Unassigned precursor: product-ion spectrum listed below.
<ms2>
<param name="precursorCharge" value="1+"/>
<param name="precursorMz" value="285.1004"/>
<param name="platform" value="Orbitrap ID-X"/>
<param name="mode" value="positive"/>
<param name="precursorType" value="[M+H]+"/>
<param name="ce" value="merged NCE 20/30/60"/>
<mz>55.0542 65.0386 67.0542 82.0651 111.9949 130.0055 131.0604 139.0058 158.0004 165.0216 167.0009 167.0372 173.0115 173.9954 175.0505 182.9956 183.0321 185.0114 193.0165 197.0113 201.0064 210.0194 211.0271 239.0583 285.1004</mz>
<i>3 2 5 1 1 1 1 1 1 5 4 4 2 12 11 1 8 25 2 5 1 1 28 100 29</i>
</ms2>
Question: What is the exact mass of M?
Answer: 284.0928
Question: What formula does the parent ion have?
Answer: C13H18ClN2O3+
Question: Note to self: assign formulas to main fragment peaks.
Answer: 239.0583 C11H12ClN2O2+; 211.0271 C9H8ClN2O2+; 197.0113 C8H6ClN2O2+; 185.0114 C7H6ClN2O2+; 183.0321 C8H8ClN2O+; 175.0505 C9H7N2O2+; 165.0216 C8H6ClN2+; 67.0542 C5H7+
Question: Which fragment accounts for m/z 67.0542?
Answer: C5H7+
Question: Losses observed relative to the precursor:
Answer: C2H6O (ethanol) to 239.0583
Question: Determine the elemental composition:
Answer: C13H17ClN2O3
Question: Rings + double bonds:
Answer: 6
Question: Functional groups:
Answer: carboxylic acid; aniline nitrogen; pyridine; piperidine; aryl chloride
Question: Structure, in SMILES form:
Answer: C(=O)(O)c1cnc(N2CCCC(OCC)C2)c(Cl)c1
